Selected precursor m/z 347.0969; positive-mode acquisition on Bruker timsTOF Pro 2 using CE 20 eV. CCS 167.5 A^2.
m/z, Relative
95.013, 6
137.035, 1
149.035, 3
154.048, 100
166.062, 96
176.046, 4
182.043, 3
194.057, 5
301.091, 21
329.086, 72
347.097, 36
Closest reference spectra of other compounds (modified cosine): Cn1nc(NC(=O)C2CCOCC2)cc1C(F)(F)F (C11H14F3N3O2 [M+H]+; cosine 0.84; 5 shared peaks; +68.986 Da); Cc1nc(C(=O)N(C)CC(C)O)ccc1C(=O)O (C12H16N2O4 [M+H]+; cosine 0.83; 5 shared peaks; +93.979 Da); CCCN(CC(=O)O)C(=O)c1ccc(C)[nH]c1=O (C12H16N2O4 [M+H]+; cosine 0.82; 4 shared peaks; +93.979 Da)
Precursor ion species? [M+H]+
Which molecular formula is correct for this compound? C13H13F3N4O4
Parent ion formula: C13H14F3N4O4+
Main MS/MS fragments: 329.086 C13H12F3N4O3+, 301.091 C12H12F3N4O2+, 182.043 C6H7F3NO2+, 176.046 C8H6N3O2+, 166.062 C7H8N3O2+, 154.048 C5H7F3NO+, 95.013 C5H3O2+
Putative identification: N-{[5-(furan-2-yl)-1,2,4-oxadiazol-3-yl]methyl}-2-methyl-2-(2,2,2-trifluoroacetamido)propanamide
Top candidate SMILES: c1coc(-c2nc(CNC(=O)C(C)(C)NC(=O)C(F)(F)F)no2)c1
